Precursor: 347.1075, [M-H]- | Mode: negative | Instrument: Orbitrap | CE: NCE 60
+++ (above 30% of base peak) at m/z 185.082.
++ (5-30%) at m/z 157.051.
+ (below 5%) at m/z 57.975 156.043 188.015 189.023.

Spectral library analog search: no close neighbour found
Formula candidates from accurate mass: C25H16O2 (-0.7 ppm), C18H16N6S (-2.7 ppm), C20H16F4O (+3.0 ppm), C15H25O5PS (-3.6 ppm), C12H20F4N2O3S (+4.9 ppm); 48 CHNOPSFCl formulas within 5 ppm
Which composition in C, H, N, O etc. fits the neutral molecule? C18H16N6S
Annotate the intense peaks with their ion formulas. 185.082 C10H9N4-, 157.051 C8H5N4-, 156.043 C8H4N4-
Annotation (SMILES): c1ccc2c(c1)n1c(SCc3nc4ccccc4[nH]3)nnc1n2CC
So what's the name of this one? 1H-benzimidazol-2-ylmethyl 9-ethyl-9H-[1,2,4]triazolo[4,3-a]benzimidazol-3-yl sulfide
